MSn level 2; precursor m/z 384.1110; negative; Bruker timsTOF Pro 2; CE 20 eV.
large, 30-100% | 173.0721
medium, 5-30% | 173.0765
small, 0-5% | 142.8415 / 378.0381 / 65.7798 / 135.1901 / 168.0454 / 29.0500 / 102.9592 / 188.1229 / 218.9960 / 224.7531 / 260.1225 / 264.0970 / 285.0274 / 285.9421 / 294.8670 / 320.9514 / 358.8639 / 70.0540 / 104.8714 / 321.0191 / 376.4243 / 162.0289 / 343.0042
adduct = [M-H]-
candidate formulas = C20H20ClN3O3 (-2.7 ppm), C13H24F5NO2S2 (+3.7 ppm), C17H19F3N3O2P (+4.1 ppm), C20H19NO7 (+5.5 ppm), C18H16F5N3O (-8.0 ppm); 125 CHNOPSFCl formulas within 10 ppm
formula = C20H20ClN3O3
fragments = 173.0721 C10H9N2O-
rdbe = 12
smiles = C(C)(C)Oc1ccc(NC(=O)Cc2nn(C)c(=O)c3ccccc23)cc1Cl
